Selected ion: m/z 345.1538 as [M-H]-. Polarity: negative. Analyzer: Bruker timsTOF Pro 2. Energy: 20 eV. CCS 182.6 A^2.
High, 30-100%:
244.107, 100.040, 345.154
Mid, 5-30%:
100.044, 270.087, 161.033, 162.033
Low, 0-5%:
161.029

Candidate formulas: C15H21F3N4O2 (-1.7 ppm), C11H27ClN4O6 (-2.4 ppm), C12H23ClN8O2 (-6.3 ppm), C15H24F2N4OS (-8.1 ppm), C17H22N4O4 (-8.7 ppm); 58 CHNOPSFCl formulas within 10 ppm
What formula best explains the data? C15H21F3N4O2
Calc. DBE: 6
Write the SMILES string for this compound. CC(O)CNC(=O)NC1CCN(c2ccc(C(F)(F)F)cn2)CC1
What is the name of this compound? 3-(2-hydroxypropyl)-1-{1-[5-(trifluoromethyl)pyridin-2-yl]piperidin-4-yl}urea
